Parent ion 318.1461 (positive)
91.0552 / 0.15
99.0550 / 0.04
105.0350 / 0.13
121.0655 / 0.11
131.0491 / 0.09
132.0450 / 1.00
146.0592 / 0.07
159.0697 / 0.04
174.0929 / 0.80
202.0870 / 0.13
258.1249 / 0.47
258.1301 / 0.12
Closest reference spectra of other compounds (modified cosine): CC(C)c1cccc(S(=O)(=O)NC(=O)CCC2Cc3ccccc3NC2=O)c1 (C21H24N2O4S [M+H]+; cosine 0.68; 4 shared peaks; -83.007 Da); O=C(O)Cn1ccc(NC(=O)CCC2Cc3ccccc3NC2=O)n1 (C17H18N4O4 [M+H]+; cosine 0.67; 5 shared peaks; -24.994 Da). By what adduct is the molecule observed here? [M+H]+. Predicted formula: C16H19N3O4. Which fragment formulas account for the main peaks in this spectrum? 258.1249 C14H16N3O2+; 202.0870 C12H12NO2+; 174.0929 C11H12NO+; 132.0450 C8H6NO+; 91.0552 C7H7+. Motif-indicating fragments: 91.0552 = benzyl/tropylium. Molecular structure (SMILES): COC(C(=O)N1CCOC(c2nnc(C)o2)C1)c1ccccc1. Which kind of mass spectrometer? Bruker timsTOF Pro 2. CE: 40 eV. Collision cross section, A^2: 169.5.
